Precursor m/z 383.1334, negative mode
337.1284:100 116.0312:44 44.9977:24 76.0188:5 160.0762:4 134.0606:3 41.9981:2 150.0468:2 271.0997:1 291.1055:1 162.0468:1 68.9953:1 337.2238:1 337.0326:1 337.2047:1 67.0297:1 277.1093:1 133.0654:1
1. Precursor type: [M+HCOO]-
2. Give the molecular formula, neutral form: C16H17F3N4O
3. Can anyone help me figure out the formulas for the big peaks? 337.1284 C16H16F3N4O-
4. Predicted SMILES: Cc1cccc(C(=O)NCc2nnc3n2CCC(C(F)(F)F)C3)c1
5. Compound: 3-methyl-N-{[7-(trifluoromethyl)-5H,6H,7H,8H-[1,2,4]triazolo[4,3-a]pyridin-3-yl]methyl}benzamide
6. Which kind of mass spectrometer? Orbitrap ID-X
7. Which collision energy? NCE 15/20/60 merged
